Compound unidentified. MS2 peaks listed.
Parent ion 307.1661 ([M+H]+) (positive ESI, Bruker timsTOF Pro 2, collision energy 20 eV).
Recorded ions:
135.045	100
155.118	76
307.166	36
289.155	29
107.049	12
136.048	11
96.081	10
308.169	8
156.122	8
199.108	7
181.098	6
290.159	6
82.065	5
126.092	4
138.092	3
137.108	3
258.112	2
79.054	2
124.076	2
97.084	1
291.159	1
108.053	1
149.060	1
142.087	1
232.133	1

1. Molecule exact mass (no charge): 306.1580
2. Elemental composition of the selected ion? C16H23N2O4+
3. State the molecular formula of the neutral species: C16H22N2O4
4. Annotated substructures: amide, alcohol, piperidine, furan
5. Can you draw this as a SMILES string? CNC(=O)CC1(O)CCCN(C(=O)c2ccoc2C2CC2)C1
6. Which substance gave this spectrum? 2-[1-(2-cyclopropylfuran-3-carbonyl)-3-hydroxypiperidin-3-yl]-N-methylacetamide
